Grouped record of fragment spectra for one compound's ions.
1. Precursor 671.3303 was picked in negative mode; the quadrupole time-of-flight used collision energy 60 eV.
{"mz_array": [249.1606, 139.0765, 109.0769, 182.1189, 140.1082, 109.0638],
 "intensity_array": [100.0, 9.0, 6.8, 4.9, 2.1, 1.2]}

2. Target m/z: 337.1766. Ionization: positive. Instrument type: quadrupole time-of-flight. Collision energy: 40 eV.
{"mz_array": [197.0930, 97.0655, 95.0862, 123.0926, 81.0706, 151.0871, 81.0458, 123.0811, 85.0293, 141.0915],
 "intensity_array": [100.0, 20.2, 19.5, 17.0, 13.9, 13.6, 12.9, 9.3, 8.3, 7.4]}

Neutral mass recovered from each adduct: 336.1688 from 671.3303 as [2M-H]-; 336.1693 from 337.1766 as [M+H]+.
1. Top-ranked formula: C17H24N2O5
2. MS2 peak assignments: from the [2M-H]- precursor, 249.1606 C14H21N2O2-; 182.1189 C10H16NO2-; 139.0765 C8H11O2-
3. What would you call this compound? 3-{1-[3-(oxan-2-yl)propanoyl]piperidin-4-yl}-1,2-oxazole-5-carboxylic acid
4. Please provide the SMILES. O=C(O)c1cc(C2CCN(C(=O)CCC3CCCCO3)CC2)no1
